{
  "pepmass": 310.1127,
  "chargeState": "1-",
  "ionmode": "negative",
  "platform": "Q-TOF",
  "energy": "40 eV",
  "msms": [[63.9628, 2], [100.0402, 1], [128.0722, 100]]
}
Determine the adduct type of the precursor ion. [M-H]-. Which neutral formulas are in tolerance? C8H18F5N5S (-1.1 ppm), C15H21NO4S (+2.7 ppm), C10H22ClN5O2S (+5.5 ppm); 35 CHNOPSFCl formulas within 10 ppm. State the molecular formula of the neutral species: C15H21NO4S. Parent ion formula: C15H20NO4S-. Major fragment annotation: 128.0722 C6H10NO2-. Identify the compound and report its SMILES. CCc1ccc(CS(=O)(=O)N2C(C)CCC2C(=O)O)cc1.
